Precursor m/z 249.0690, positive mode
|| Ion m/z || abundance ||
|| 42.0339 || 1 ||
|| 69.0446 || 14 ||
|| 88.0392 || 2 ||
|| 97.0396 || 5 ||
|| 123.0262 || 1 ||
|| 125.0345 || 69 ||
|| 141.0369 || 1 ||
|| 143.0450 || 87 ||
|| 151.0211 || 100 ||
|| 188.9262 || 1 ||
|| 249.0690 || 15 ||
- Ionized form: [M+H]+
- Formula: C12H12N2O2S
- Write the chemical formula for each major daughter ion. 151.0211 C8H7OS+; 125.0345 C5H5N2O2+; 97.0396 C4H5N2O+; 69.0446 C3H5N2+
- Putative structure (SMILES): CSc1ccc(C(=O)c2[nH]c(=O)[nH]c2C)cc1
- Which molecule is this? Enoximone
- Instrument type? Orbitrap ID-X
- Energy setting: NCE 30%
